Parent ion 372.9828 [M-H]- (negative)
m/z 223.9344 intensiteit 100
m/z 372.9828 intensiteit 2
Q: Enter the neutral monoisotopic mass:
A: 373.9902
Q: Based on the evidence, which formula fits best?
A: C16H11BrN2O4
Q: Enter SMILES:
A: COc1cccc(C(=O)NN2C(=O)c3ccc(Br)cc3C2=O)c1
Q: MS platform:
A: Orbitrap ID-X
Q: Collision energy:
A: 30% (normalized)
